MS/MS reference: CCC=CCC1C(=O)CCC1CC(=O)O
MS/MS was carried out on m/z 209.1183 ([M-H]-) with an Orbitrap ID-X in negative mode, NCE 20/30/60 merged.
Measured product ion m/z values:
{(59.013 100) C2H3O2-,(209.117 25),(41.003 7) C2HO-,(165.128 2)}
